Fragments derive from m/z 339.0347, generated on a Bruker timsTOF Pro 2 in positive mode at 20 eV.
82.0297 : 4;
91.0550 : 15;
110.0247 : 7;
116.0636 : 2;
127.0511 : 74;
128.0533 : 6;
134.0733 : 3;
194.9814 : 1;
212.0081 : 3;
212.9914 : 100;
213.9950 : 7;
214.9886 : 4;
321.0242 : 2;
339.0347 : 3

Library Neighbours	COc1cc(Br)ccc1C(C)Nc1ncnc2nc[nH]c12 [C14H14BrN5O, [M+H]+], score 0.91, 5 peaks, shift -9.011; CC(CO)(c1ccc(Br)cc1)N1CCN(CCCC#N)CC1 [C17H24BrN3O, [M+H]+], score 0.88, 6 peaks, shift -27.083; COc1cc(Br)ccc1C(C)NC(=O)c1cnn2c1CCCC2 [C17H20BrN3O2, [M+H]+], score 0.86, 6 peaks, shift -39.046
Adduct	[M+H]+
Neutral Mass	338.0266
Formula	C14H15BrN2O3
Smiles	Cc1nocc1C(=O)NC(C)(CO)c1cccc(Br)c1
